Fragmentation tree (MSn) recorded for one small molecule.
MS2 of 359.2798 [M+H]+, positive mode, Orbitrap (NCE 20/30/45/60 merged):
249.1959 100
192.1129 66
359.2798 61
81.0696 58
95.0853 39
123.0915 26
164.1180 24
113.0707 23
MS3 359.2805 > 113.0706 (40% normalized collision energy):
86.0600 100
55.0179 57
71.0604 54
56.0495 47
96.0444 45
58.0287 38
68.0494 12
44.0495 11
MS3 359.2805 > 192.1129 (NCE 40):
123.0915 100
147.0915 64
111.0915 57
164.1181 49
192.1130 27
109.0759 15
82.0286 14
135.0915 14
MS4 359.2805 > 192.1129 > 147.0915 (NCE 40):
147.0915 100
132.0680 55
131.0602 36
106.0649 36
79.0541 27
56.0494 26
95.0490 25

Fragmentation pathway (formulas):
C21H35N4O+ -(C16H26N2)-> C5H9N2O+
C21H35N4O+ -(C11H21N)-> C10H14N3O+ -(CH3NO)-> C9H11N2+
1. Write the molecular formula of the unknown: C21H34N4O
2. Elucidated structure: Cc1nn(C)c(C)c1C1C(NC2CCC3(CCCC3)CC2)CC(=O)N1C
